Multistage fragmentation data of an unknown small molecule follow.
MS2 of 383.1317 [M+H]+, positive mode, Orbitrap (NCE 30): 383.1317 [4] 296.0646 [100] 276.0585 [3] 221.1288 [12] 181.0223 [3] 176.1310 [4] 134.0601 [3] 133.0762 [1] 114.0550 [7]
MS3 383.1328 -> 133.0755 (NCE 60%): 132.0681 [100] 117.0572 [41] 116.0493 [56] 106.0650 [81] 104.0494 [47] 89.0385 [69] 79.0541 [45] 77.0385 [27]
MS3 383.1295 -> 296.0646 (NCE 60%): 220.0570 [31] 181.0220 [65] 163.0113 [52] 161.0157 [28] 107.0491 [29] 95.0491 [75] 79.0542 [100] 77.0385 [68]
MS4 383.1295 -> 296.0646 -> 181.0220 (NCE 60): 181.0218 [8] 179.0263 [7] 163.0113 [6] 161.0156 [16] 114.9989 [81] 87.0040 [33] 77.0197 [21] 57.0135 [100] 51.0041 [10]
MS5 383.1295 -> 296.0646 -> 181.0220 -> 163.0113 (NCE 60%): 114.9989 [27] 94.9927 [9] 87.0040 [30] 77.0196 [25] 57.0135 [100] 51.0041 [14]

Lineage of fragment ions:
C17H18F3N4O3+ -(C9H9F3N2O3)-> C8H9N2+
C17H18F3N4O3+ -(C4H9NO)-> C13H9F3N3O2+
FORMULA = C17H17F3N4O3
SMILES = Cc1c(NC(=O)c2cc(C(F)(F)F)[nH]n2)cccc1C(=O)N1CCOCC1
